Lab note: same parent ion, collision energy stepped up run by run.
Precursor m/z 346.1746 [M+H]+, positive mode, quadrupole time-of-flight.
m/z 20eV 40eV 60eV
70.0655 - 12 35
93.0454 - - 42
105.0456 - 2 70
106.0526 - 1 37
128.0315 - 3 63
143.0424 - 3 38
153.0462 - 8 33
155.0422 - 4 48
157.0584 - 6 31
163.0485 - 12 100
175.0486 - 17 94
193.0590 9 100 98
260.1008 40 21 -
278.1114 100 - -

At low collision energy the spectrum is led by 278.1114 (C11H15F3N3O2+); at high energy, 163.0485 (C6H6F3N2+) takes over.
FRAGMENTS	278.1114 C11H15F3N3O2+; 260.1008 C11H13F3N3O+; 193.0590 C7H8F3N2O+; 175.0486 C7H6F3N2+; 163.0485 C6H6F3N2+; 153.0462 C7H6FN2O+; 106.0526 C6H6N2+; 70.0655 C4H8N+
FORMULA	C16H22F3N3O2
SMILES	O=C(Cn1cc(CCO)c(C(F)(F)F)n1)N(C1CCCC1)C1CC1
